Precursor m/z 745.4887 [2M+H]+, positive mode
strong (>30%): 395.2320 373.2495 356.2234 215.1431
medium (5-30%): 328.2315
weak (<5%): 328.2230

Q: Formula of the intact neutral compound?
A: C22H32N2O3
Q: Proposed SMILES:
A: CC1(C)CCC(C)(C)c2cc(C(=O)NCC3(C(N)=O)CCOCC3)ccc21
Q: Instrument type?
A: Bruker timsTOF Pro 2
Q: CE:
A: stepped 20/40/60 eV
Q: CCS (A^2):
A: 282.5
